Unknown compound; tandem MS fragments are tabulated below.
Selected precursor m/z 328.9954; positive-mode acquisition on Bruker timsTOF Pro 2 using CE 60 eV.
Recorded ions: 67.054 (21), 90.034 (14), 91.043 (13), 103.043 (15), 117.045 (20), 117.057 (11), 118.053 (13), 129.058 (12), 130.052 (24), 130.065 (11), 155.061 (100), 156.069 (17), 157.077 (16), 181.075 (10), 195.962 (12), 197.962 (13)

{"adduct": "[M+H]+", "neutral_mass": "327.9881", "formula": "C12H13BrN2O2S", "rdbe": "7", "groups": "sulfone, aniline nitrogen, nitrile, benzene ring, aryl bromide", "smiles": "N#Cc1cc(Br)ccc1NCC1CCCS1(=O)=O"}
